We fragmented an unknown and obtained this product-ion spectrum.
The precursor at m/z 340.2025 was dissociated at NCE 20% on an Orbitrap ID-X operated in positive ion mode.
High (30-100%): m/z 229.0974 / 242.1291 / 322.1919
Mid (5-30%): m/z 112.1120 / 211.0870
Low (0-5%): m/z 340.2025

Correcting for [M+H]+, the parent compound comes out at 340.2025 - 1.0073 = 339.1952 Da.
14 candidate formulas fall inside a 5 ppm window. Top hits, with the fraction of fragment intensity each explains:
C12H27ClFN7O +0.8 ppm, 100%
C11H27FN7O2P +1.3 ppm, 100%
C20H25N3O2 +1.6 ppm, 100%
C10H23F2N9O2 +2.8 ppm, 100%
Candidate C20H25N3O2 preferred (+1.6 ppm, RDBE 10); candidates such as C10H23F2N9O2 achieve the same coverage only with more heteroatom kinds.
Fragment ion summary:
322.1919 C20H24N3O+, loss of water (H2O)
242.1291 C14H16N3O+, loss of C6H10O
229.0974 C13H13N2O2+, loss of C7H13N
211.0870 C13H11N2O+, loss of C7H15NO
112.1120 C7H14N+, loss of C13H12N2O2
Candidate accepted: CN(CC1(O)CCCC1)C(=O)c1nn(-c2ccccc2)c2c1CCC2, C20H25N3O2.
